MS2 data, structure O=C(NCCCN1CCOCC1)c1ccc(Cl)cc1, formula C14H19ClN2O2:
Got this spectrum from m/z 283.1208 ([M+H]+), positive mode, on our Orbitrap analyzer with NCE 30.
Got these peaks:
up to 5%: 168.0212 [C8H7ClNO+]
5 to 30%: 138.9946 [C7H4ClO+] 283.1209 [C14H20ClN2O2+]
over 30%: 196.0524 [C10H11ClNO+]
